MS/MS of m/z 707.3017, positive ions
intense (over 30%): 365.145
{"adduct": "[2M+Na]+", "formula": "C17H21F3N2O2", "precursor_ion": "C34H42F6N4NaO4+", "instrument": "Bruker timsTOF Pro 2", "collision_energy": "stepped 20/40/60 eV", "ccs": "243.6"}
